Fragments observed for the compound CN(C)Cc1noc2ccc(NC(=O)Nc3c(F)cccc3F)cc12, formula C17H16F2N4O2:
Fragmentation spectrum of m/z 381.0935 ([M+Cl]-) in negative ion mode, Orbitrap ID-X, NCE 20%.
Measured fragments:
```text
128.0306:100 "C6H4F2N-",
132.0318:53 "C7H4N2O-",
190.0970:12 "C10H12N3O-",
268.0504:3,
288.0571:2,
325.1086:6 "C17H14FN4O2-",
345.1143:22 "C17H15F2N4O2-"
```
